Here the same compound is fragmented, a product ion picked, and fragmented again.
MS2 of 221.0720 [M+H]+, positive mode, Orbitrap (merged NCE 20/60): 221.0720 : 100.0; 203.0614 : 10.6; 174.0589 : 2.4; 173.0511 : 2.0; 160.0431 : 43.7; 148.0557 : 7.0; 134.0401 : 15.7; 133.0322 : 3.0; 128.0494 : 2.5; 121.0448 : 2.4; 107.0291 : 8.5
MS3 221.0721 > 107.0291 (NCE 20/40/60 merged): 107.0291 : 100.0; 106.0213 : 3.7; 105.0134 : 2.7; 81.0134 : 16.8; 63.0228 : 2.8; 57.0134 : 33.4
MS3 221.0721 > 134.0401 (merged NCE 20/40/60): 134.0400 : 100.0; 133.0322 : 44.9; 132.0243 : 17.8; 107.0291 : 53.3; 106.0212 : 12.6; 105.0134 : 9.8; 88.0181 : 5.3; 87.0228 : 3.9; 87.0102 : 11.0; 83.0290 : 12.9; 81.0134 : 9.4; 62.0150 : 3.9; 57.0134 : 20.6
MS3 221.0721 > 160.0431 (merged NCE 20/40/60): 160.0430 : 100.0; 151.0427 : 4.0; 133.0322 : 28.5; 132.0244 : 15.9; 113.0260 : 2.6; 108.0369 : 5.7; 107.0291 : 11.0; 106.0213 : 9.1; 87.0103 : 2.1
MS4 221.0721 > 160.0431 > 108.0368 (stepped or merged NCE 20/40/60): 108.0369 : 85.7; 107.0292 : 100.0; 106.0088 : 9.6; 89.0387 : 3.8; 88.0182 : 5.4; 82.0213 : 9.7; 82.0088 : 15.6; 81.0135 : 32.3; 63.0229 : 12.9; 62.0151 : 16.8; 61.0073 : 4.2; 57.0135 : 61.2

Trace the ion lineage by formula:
C11H10FN2O2+ -(C2H5O2)-> C9H5FN2+ -(C2N2)-> C7H5F+
Write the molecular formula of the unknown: C11H9FN2O2
Translate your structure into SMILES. Cc1cc(C(=O)O)nn1-c1ccc(F)cc1
